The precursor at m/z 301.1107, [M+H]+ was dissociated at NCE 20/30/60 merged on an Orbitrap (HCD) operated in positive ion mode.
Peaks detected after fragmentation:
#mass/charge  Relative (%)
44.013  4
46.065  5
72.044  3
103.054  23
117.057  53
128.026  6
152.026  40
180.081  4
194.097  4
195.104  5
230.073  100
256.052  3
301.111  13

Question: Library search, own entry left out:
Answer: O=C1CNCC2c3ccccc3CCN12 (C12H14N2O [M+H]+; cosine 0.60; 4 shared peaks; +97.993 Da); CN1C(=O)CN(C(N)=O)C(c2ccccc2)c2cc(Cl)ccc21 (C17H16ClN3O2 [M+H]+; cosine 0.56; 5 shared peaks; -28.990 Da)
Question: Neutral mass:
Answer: 300.1029
Question: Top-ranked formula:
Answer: C17H17ClN2O
Question: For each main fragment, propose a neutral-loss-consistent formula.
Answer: 230.073 C14H13ClN+; 152.026 C8H7ClN+; 128.026 C6H7ClN+; 117.057 C8H7N+; 103.054 C8H7+
Question: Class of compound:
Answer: Organoheterocyclic compounds / Benzoxazines
Question: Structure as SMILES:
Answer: c12cc(Cl)ccc1NC(=NCC)OC2(C)c1ccccc1
